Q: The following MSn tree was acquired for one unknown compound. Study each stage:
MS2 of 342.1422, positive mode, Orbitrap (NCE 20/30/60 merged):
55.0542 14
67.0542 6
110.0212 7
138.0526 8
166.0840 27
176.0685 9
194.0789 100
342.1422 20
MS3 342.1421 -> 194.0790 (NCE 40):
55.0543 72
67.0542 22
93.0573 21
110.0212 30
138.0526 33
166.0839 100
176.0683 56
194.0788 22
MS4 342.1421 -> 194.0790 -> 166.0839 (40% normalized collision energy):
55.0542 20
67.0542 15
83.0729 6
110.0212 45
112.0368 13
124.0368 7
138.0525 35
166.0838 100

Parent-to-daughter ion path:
C16H19F3N3O2+ -(C8H8N2O)-> C8H11F3NO+ -(CO)-> C7H11F3N+
- Adduct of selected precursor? [M+H]+
- Molecular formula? C16H18F3N3O2
- Enter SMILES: O=C1CN(C(=O)C2CCN(CC(F)(F)F)CC2)c2ccccc2N1
